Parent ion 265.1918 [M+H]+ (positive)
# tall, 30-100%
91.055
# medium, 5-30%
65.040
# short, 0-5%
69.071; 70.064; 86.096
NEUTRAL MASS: 264.1838
CANDIDATE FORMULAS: C8H24N8S (+0.2 ppm), C15H24N2O2 (+2.8 ppm), C13H29O3P (-3.4 ppm); 8 CHNOPSFCl formulas within 10 ppm
FORMULA: C15H24N2O2
FRAGMENTS: 91.055 C7H7+, 65.040 C5H5+
GROUPS: alcohol, urea, benzene ring
SMILES: CC(CNC(=O)NC(CO)C(C)C)c1ccccc1
INSTRUMENT: Bruker timsTOF Pro 2
COLLISION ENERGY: 60 eV
CCS: 160.8
